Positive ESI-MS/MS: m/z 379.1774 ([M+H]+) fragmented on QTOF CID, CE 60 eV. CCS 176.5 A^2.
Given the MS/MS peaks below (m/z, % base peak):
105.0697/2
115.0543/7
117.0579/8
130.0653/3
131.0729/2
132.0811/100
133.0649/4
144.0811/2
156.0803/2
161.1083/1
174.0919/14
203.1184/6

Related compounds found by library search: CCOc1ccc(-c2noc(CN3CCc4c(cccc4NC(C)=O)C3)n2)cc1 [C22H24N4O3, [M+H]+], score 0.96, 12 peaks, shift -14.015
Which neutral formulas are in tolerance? C21H22N4O3 (+2.5 ppm), C17H26F3N2O2P (+4.6 ppm), C21H27FO3S (+9.6 ppm); 85 CHNOPSFCl formulas within 10 ppm
Based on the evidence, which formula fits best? C21H22N4O3
Exercise: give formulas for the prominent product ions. 203.1184 C12H15N2O+; 174.0919 C11H12NO+; 132.0811 C9H10N+; 117.0579 C8H7N+; 115.0543 C9H7+
What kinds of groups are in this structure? amide, methoxy, tertiary amine, benzene ring
Report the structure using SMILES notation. COc1ccccc1-c1nnc(CN2CCc3c(cccc3NC(C)=O)C2)o1
